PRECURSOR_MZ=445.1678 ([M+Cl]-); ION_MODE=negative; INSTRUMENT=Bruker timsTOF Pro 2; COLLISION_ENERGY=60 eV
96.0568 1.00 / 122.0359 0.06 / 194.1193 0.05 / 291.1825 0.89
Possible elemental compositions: C19H30N4O4S (-0.9 ppm), C20H31FN4S2 (+2.4 ppm), C19H30F4N2OS (-7.6 ppm); 99 CHNOPSFCl formulas within 10 ppm. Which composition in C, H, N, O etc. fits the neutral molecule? C19H30N4O4S. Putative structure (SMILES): Cc1cc(NC(=O)CN2CCCC3(CCOCC3)C2)n(C2CCS(=O)(=O)C2)n1.
